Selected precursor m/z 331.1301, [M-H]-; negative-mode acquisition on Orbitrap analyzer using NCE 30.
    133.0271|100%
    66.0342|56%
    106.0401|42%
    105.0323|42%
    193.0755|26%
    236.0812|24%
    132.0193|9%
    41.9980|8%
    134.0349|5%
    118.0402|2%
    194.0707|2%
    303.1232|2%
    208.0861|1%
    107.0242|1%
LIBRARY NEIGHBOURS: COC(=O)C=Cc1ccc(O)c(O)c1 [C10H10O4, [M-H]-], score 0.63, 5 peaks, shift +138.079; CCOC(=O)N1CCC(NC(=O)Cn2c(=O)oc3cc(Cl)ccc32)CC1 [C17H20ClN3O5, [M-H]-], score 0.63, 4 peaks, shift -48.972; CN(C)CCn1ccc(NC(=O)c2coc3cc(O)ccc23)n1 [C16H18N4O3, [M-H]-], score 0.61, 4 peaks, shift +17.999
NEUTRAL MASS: 332.1386
FORMULA: C18H16N6O
DIAGNOSTIC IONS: 41.9980 = cyanate
SMILES: O=C(Nc1cccn2nnnc12)C(Cc1ccccc1)n1cccc1
